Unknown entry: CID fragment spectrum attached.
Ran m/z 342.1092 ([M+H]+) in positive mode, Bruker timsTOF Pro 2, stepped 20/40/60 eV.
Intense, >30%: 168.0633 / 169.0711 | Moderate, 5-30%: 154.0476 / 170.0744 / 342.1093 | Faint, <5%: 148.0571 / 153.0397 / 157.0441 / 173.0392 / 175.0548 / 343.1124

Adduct [M+H]+ -> M = 342.1092 - 1.0073 = 341.1019 Da
Even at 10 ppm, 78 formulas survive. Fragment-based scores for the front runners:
C10H15N9O3S +0.2 ppm, 98%
C8H17F2N9S2 +0.8 ppm, 98%
C14H16FN3O6 -1.1 ppm, 98%
C15H17F2N3O2S +2.8 ppm, 98%
Fragment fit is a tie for C15H17F2N3O2S and C10H15N9O3S. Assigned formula C15H17F2N3O2S (+2.8 ppm, RDBE 8).
Candidate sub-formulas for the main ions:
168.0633 C9H8F2N+, loss of C6H10N2O2S
154.0476 C8H6F2N+, loss of C7H12N2O2S
Likely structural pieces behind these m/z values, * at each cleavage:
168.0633 *N1CCCc2cc(F)cc(F)c21
Result: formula C15H17F2N3O2S, SMILES CCn1cc(S(=O)(=O)N2CCCc3cc(F)cc(F)c32)nc1C
